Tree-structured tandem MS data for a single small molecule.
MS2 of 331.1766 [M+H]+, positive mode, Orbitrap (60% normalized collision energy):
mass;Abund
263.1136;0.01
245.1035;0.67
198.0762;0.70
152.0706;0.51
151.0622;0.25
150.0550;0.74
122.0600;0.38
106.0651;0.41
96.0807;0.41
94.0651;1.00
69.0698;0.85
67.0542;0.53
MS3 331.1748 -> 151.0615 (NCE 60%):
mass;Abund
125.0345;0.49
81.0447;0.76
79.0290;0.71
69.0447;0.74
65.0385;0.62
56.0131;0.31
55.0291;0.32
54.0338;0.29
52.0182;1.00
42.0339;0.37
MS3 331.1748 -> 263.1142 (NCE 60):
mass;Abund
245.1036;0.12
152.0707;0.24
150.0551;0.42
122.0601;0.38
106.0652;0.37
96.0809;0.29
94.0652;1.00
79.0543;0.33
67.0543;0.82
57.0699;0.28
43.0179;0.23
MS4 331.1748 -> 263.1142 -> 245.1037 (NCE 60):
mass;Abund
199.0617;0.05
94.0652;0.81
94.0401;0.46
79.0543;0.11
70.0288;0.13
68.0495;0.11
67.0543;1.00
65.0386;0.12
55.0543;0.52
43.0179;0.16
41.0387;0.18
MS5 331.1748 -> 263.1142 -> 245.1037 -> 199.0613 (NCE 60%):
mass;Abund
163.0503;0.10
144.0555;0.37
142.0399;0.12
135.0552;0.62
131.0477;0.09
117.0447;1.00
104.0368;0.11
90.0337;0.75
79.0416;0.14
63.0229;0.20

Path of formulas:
C17H23N4O3+ -(C11H16O2)-> C6H7N4O+
C17H23N4O3+ -(C5H8)-> C12H15N4O3+ -(H2O)-> C12H13N4O2+ -(C2H6O)-> C10H7N4O+
- Neutral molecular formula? C17H22N4O3
- Top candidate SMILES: CC(C1CC1)n1nccc1NC(=O)c1coc(C2CCOCC2)n1
